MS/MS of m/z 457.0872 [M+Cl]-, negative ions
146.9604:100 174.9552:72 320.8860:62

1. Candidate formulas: C19H23ClN4O3S (-0.3 ppm), C15H24FN4O5PS (-2.6 ppm), C20H15F5N4O (+2.8 ppm), C16H23FN2O8S (+4.5 ppm); 117 CHNOPSFCl formulas within 5 ppm
2. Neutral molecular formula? C19H23ClN4O3S
3. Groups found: amide, sulfonamide, benzene ring, pyridine, piperazine, aryl chloride
4. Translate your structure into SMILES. O=C(Cc1ccccc1Cl)NCCS(=O)(=O)N1CCN(c2ccccn2)CC1
5. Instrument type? Orbitrap ID-X
6. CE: NCE 15/20/60 merged
